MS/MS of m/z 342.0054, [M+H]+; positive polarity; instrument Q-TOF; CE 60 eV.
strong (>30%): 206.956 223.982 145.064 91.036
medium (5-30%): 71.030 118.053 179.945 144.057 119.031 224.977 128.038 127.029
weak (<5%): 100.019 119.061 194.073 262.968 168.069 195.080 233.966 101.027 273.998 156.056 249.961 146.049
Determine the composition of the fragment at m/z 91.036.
C4H5F2+
Precursor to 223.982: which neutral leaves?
C5H4F2O
Identify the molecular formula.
C13H10BrF2N3O
rdbe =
9
Structural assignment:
O=C(Nc1ccc2cc(Br)cnc2n1)C1CC1C(F)F
